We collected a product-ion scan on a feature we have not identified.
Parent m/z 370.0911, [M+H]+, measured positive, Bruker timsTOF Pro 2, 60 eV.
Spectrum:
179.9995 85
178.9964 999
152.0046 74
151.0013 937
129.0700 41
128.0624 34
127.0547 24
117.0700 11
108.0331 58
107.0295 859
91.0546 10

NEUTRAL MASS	369.0835
FORMULA	C20H16FNO3S
RDBE	13
GROUPS	carboxylic acid; amide; benzene ring; pyrrolidine; thiophene; aryl fluoride
SMILES	c1cc2sc(C(=O)N3CC(C(=O)O)C(c4ccccc4)C3)cc2cc1F
